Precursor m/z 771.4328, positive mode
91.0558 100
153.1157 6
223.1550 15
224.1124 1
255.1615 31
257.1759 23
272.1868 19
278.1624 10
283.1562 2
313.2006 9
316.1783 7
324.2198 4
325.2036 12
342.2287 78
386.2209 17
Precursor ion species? [2M+H]+. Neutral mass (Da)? 385.2114. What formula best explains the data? C20H27N5O3. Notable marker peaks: 91.0558 = benzyl/tropylium. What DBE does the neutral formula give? 10. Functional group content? amide, carbamate, benzene ring, piperidine. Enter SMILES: CCCC(=O)N1CCC(c2n[nH]c(CNC(=O)OCc3ccccc3)n2)CC1. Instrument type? Bruker timsTOF Pro 2. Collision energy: 60 eV. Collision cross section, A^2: 264.8.
